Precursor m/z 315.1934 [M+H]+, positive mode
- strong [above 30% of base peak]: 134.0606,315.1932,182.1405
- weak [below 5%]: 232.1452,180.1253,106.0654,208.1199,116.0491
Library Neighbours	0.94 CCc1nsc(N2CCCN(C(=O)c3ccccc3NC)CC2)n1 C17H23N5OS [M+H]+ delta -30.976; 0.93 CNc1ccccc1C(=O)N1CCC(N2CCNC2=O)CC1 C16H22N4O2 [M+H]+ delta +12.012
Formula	C16H22N6O
Precursor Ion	C16H23N6O+
Fragments	232.1452 C13H18N3O+, 182.1405 C8H16N5+, 134.0606 C8H8NO+
Smiles	CNc1ccccc1C(=O)N1CCN(Cc2n[nH]c(C)n2)CC1
Name	N-methyl-2-{4-[(5-methyl-1H-1,2,4-triazol-3-yl)methyl]piperazine-1-carbonyl}aniline
Instrument	Bruker timsTOF Pro 2
Collision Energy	20 eV
Ccs	171.1
